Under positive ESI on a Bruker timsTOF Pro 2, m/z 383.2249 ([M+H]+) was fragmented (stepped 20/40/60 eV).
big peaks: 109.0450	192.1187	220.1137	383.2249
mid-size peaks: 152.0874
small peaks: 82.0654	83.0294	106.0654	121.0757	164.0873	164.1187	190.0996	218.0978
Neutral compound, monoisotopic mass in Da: 382.2169. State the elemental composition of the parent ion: C22H28FN4O+. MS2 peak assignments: 220.1137 C13H15FNO+; 192.1187 C12H15FN+; 164.1187 C9H14N3+; 152.0874 C9H11FN+; 109.0450 C7H6F+. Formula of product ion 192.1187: C12H15FN+. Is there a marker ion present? 109.0450 = fluorobenzyl. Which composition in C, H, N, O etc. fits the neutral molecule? C22H27FN4O. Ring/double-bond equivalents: 11. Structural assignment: O=C(C1CCCN(Cc2cccc(F)c2)C1)N1CCNCC1c1cccnc1.
